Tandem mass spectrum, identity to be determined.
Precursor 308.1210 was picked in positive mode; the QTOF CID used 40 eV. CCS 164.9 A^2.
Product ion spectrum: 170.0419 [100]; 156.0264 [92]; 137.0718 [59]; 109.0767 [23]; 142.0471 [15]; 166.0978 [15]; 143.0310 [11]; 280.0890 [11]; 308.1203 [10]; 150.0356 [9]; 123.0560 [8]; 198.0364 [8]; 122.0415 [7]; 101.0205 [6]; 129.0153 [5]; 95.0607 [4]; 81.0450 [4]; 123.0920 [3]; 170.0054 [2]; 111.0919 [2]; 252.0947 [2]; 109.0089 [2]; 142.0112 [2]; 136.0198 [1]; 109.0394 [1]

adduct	[M+H]+
neutral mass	307.1132
precursor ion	C15H16F2N3O2+
fragments	280.0890 C13H12F2N3O2+, 198.0364 C9H6F2NO2+, 170.0419 C8H6F2NO+, 166.0978 C8H12N3O+, 156.0264 C7H4F2NO+, 143.0310 C7H5F2O+, 142.0471 C7H6F2N+, 101.0205 C5H3F2+
formula	C15H15F2N3O2
rdbe	9
groups	amide, benzene ring, pyrazole, aryl fluoride
smiles	c1cc(F)c2c(c1F)N(C(=O)c1cc(CC)nn1C)CCO2
